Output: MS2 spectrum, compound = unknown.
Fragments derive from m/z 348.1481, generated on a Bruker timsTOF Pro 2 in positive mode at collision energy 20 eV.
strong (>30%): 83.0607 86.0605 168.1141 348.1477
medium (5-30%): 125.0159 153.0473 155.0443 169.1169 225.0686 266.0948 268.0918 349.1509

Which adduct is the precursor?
[M+H]+
Which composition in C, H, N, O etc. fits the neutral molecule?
C18H22ClN3O2
Does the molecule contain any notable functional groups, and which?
amide, benzene ring, morpholine, pyrazole, aryl chloride
Known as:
3-(3-chlorophenyl)-2-methyl-1-[2-(1-methyl-1H-pyrazol-4-yl)morpholin-4-yl]propan-1-one
Canonical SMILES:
CC(Cc1cccc(Cl)c1)C(=O)N1CCOC(c2cnn(C)c2)C1
